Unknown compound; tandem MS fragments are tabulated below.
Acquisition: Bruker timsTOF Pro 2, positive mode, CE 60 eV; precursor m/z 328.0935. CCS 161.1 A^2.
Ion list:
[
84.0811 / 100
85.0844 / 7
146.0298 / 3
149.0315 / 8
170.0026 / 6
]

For [M+H]+ the neutral molecule weighs 328.0935 - 1.0073 = 327.0862.
Exam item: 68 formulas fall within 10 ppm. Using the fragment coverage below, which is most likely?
C11H16F3N3O3S -0.7 ppm, 95%
C9H10F5N7O -1.5 ppm, 95%
C11H14ClF4N5 -3.6 ppm, 95%
C10H14N7O4P +5.3 ppm, 95%
Fragment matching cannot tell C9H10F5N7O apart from C11H16F3N3O3S; the correct formula is C11H16F3N3O3S (-0.7 ppm, RDBE 4).
Fragment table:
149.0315 C5H4F3N2+, loss of C6H13NO3S
84.0811 C5H10N+, loss of C6H7F3N2O3S
Bond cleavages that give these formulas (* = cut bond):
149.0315 *c1cn(C)nc1C(F)(F)F
We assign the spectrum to 2,2-dimethyl-4-{[1-methyl-3-(trifluoromethyl)-1H-pyrazol-4-yl]sulfonyl}morpholine, formula C11H16F3N3O3S, SMILES Cn1cc(S(=O)(=O)N2CCOC(C)(C)C2)c(C(F)(F)F)n1.
